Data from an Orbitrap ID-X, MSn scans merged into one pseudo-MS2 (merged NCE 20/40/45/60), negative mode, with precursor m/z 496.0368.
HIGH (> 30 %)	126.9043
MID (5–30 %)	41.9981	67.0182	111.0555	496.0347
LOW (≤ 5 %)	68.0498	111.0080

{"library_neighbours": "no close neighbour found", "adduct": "[M-H]-", "formula": "C19H20IN3O5", "fragments": "126.9043 I-, 111.0555 C5H7N2O-, 68.0498 C4H6N-, 67.0182 C4H3O-, 41.9981 CNO-", "smiles": "CCOC(=O)N1CCN(C(=O)c2cc(I)ccc2NC(=O)c2ccco2)CC1", "name": "ethyl 4-[2-(2-furoylamino)-5-iodobenzoyl]-1-piperazinecarboxylate"}
